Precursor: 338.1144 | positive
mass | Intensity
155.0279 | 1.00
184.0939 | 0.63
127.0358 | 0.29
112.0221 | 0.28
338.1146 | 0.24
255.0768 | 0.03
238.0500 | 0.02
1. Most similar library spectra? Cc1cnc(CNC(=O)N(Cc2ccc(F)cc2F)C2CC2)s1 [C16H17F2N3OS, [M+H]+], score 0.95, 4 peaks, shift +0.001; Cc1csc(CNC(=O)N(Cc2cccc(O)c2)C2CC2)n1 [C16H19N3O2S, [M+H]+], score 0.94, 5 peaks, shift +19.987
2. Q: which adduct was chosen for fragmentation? [M+H]+
3. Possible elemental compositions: C21H14F3N (-2.1 ppm), C16H17F2N3OS (+3.2 ppm), C11H23F3NO3PS (-5.1 ppm), C13H24ClN3OS2 (+6.5 ppm), C16H14F3N3O2 (+9.8 ppm); 70 CHNOPSFCl formulas within 10 ppm
4. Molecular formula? C16H17F2N3OS
5. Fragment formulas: 184.0939 C10H12F2N+; 155.0279 C6H7N2OS+; 127.0358 C7H5F2+
6. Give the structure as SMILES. Cc1nc(CNC(=O)N(Cc2ccc(F)cc2F)C2CC2)cs1
7. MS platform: Bruker timsTOF Pro 2
8. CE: 20 eV
9. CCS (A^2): 173.0
